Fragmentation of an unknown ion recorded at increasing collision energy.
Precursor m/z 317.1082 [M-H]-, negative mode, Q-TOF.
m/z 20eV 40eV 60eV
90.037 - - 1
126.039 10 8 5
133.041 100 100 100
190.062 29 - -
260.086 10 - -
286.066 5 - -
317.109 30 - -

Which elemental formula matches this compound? C15H18N4O2S. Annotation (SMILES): CCCc1ncc(C(=O)Nc2cccc(NC(=O)NC)c2)s1.
